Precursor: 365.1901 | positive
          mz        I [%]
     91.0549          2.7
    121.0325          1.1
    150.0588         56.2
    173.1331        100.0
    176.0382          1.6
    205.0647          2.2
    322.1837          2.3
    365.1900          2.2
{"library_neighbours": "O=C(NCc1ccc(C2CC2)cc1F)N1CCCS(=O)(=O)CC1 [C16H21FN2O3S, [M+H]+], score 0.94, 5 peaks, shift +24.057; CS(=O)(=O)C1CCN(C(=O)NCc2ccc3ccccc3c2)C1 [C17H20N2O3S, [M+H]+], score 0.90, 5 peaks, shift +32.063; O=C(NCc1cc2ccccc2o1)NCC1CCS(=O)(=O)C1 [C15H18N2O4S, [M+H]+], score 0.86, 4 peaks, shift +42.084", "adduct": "[M+H]+", "formula": "C19H28N2O3S", "fragments": "173.1331 C13H17+, 150.0588 C5H12NO2S+", "diagnostic_ions": "91.0549 = benzyl/tropylium", "smiles": "c1cc(C2CCCCC2)ccc1CNC(=O)N1CCCS(=O)(=O)CC1", "instrument": "Bruker timsTOF Pro 2", "collision_energy": "20 eV", "ccs": "194.7"}
